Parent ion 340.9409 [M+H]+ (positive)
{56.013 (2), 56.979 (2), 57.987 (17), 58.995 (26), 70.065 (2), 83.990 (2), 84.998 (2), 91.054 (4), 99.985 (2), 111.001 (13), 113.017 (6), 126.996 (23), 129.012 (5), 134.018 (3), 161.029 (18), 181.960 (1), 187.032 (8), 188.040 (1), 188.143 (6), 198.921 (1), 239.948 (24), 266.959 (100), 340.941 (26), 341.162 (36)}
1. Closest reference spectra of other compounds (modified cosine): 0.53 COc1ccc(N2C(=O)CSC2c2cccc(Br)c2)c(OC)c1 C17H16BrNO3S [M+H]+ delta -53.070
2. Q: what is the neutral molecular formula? C12H9BrN2OS2
3. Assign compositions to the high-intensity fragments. 266.959 C10H8BrN2S+; 239.948 C9H7BrNS+; 161.029 C9H7NS+; 126.996 C4H3N2OS+; 58.995 C2H3S+
4. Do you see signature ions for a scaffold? 91.054 = benzyl/tropylium
5. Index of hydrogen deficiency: 9
6. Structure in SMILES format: O=C1CSC(c2cccc(Br)c2)N1c1nccs1
7. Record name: 2-(3-bromophenyl)-3-(1,3-thiazol-2-yl)-1,3-thiazolidin-4-one
8. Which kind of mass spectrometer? Orbitrap ID-X, MSn scans merged into one pseudo-MS2
9. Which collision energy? NCE 20/30/40/60 merged
